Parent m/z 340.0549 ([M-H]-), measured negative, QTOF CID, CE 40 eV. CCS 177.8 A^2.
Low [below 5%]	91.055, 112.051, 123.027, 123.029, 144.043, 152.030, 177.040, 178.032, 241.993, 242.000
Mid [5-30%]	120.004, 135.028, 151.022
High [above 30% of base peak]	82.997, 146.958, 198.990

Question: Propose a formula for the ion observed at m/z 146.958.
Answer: C4H3O2S2-
Question: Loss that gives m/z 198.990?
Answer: C4H7N5O
Question: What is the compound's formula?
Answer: C12H15N5O3S2
Question: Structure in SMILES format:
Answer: N(C(=O)NC1CC(C)S(=O)(=O)c2sccc21)c1cn(C)nn1
